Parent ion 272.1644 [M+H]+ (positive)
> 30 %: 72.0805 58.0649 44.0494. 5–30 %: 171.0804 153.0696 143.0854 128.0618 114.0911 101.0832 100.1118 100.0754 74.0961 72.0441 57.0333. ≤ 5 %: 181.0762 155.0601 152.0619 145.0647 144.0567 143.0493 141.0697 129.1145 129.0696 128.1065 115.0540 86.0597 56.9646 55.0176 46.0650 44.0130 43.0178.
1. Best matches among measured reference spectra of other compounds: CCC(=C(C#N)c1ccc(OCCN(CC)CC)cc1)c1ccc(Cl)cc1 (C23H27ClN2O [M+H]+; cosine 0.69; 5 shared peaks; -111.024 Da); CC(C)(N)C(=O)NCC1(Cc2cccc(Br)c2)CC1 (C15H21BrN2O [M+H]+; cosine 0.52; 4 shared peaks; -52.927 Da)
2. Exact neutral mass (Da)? 271.1572
3. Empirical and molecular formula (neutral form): C17H21NO2
4. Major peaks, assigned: 171.0804 C12H11O+, 143.0854 C11H11+, 128.0618 C10H8+, 100.0754 C5H10NO+, 72.0805 C4H10N+, 58.0649 C3H8N+, 57.0333 C3H5O+, 44.0494 C2H6N+
5. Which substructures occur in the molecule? amide, benzene ring
6. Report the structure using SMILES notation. c12ccccc1cccc2OC(C)C(=O)N(CC)CC
7. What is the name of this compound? Napropamide
8. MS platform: Orbitrap ID-X
9. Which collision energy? 60% (normalized)
